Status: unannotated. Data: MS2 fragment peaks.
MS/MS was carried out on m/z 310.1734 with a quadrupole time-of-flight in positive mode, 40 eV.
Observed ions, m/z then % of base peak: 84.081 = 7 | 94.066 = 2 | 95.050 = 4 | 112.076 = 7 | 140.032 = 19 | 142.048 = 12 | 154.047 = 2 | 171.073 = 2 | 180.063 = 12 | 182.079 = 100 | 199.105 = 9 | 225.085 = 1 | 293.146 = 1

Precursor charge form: [M+H]+. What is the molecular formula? C16H21F2N3O. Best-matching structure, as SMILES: NC1CCCC1C(=O)NC1CCN(c2c(F)cccc2F)C1.
